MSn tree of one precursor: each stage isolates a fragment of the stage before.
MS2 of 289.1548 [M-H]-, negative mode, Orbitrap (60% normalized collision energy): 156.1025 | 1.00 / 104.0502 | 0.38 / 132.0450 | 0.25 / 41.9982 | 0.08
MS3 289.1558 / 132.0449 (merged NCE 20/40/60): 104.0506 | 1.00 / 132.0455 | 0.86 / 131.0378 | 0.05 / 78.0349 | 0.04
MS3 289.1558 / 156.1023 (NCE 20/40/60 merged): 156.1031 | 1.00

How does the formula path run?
C16H21N2O3-, minus C8H15NO2 gives C8H6NO-
C16H21N2O3-, minus C8H7NO gives C8H14NO2-
Suggest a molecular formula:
C16H22N2O3
Which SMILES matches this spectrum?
n1cccc(CCC(=O)N2CCCC(CCC(=O)O)C2)c1
